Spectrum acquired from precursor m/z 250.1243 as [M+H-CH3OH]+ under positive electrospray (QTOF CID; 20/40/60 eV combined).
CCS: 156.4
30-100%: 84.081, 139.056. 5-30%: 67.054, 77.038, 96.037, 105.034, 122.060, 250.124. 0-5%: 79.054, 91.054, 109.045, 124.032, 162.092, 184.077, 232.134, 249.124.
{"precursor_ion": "C14H17FNO2+", "fragments": "139.056 C8H8FO+; 122.060 C7H8NO+; 105.034 C7H5O+; 84.081 C5H10N+; 77.038 C6H5+", "diagnostic_ions": "109.045 = fluorobenzyl; 77.038 = phenyl", "formula": "C15H20FNO3", "groups": "amide; methoxy; benzene ring; aryl fluoride", "smiles": "O=C(Cc1ccc(OC)c(F)c1)NC1CCC1COC"}
